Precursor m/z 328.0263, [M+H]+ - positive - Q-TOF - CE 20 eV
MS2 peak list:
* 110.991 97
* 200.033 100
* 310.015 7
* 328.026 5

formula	C14H8F3NO3S
fragments	310.015 C14H7F3NO2S+; 200.033 C9H5F3NO+
rdbe	10
groups	ester; benzene ring; thiophene; trifluoromethyl
smiles	FC(F)(F)c1ccc2oc(COC(=O)c3ccsc3)nc2c1
